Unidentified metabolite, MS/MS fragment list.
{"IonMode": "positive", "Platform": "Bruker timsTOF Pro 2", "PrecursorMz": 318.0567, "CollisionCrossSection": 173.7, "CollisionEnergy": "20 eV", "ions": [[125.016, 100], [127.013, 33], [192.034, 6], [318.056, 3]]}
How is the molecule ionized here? [M+H]+. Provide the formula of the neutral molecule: C13H16ClNO4S. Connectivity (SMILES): O=C(CN1CCS(=O)(=O)CC1)OCc1ccccc1Cl.
